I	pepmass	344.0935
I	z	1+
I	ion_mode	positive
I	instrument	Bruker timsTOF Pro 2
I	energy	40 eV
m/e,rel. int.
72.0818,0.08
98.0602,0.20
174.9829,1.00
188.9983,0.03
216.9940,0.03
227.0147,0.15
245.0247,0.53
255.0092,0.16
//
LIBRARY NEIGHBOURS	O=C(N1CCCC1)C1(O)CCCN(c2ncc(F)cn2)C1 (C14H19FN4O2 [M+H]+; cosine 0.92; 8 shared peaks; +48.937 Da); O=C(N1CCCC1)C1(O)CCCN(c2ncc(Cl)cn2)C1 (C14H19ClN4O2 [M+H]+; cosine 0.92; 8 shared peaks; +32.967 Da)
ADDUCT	[M+H]+
CANDIDATE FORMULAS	C15H19Cl2N3O2 (+2.3 ppm), C9H19FN5O4PS (-5.0 ppm), C11H11F2N7O4 (+6.3 ppm); 87 CHNOPSFCl formulas within 10 ppm
FORMULA	C15H19Cl2N3O2
FRAGMENTS	255.0092 C11H9Cl2N2O+, 245.0247 C10H11Cl2N2O+, 227.0147 C10H9Cl2N2+, 174.9829 C6H5Cl2N2+, 98.0602 C5H8NO+
RDBE	7
NAME	1-(3,5-dichloropyridin-2-yl)-3-(pyrrolidine-1-carbonyl)piperidin-3-ol
SMILES	O=C(N1CCCC1)C1(O)CCCN(c2ncc(Cl)cc2Cl)C1
